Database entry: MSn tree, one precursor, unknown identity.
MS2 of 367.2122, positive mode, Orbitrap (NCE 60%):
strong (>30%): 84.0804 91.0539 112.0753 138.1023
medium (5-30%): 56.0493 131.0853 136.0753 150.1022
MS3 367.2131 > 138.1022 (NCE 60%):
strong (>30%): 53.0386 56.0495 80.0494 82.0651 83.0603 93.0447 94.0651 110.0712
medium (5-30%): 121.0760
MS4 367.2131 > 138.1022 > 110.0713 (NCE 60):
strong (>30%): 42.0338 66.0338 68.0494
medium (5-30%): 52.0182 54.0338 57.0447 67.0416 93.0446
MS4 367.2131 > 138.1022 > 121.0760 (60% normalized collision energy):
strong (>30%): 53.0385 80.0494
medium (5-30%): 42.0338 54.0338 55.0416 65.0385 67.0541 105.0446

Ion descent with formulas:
C21H27N4O2+ -(C14H15NO2)-> C7H12N3+ -(C2H4)-> C5H8N3+
C21H27N4O2+ -(C14H15NO2)-> C7H12N3+ -(H3N)-> C7H9N2+
{"adduct": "[M+H]+", "formula": "C21H26N4O2", "smiles": "c1ccccc1CC(=O)N1CCCC(C(=O)Nc2c3c(nn2C)CCC3)C1"}
